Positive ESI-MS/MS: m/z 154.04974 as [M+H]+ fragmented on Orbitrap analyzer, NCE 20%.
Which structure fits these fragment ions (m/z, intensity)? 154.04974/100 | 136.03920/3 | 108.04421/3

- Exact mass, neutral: 153.0426
- Formula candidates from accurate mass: C5H9F2NS (+0.6 ppm), C7H7NO3 (-0.8 ppm)
- Anyone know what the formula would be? C7H7NO3
- Output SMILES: c1(C)cc(C(=O)O)cc(=O)[nH]1
